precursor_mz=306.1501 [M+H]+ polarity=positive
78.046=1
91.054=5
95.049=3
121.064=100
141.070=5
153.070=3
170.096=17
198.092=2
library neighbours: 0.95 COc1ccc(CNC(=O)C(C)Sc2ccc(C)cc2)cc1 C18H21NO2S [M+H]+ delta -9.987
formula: C20H19NO2
fragments: 170.096 C12H12N+, 141.070 C11H9+, 121.064 C8H9O+
diagnostic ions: 121.064 = methoxybenzyl; 91.054 = benzyl/tropylium
class: Benzenoids / Naphthalenes
smiles: COc1ccc(CNC(=O)Cc2cccc3ccccc23)cc1
name: N-(4-methoxybenzyl)-2-(1-naphthyl)acetamide
instrument: Orbitrap ID-X
collision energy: merged NCE 20/30/60
